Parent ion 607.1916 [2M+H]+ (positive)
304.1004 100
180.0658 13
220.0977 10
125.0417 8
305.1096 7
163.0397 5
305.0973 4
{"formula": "C16H17NO3S", "groups": "amide; benzene ring; thiophene", "smiles": "CCC(NC(=O)c1ccc2c(c1)OCCO2)c1cccs1", "instrument": "Bruker timsTOF Pro 2", "collision_energy": "20 eV", "ccs": "242.5"}
